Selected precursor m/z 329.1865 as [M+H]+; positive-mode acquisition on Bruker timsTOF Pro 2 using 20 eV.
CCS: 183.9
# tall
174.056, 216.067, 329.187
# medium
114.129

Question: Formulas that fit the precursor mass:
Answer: C19H24N2O3 (+1.6 ppm), C16H31ClF2S (-3.3 ppm), C15H30ClFO4 (-7.4 ppm), C12H29FN4OS2 (+7.7 ppm), C16H28N2O3S (-8.7 ppm); 37 CHNOPSFCl formulas within 10 ppm
Question: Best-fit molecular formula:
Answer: C19H24N2O3
Question: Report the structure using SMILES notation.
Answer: Cc1ccc2c(c1)C(=O)N(CCC(=O)N(C)CC1CCCC1)C2=O
